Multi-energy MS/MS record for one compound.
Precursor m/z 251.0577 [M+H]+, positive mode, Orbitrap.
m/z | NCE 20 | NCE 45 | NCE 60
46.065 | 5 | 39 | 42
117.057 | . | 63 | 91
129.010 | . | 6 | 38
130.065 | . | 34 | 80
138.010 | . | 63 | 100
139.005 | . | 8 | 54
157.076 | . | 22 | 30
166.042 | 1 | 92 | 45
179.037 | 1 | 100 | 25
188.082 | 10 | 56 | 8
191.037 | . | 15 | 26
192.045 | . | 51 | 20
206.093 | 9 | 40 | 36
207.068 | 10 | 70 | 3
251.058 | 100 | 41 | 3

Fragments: 207.068 C11H12ClN2+, 192.045 C10H9ClN2+, 191.037 C10H8ClN2+, 179.037 C9H8ClN2+, 157.076 C10H9N2+
Formula: C12H11ClN2O2
Smiles: CCc1c(C(=O)O)cnn1-c1ccccc1Cl
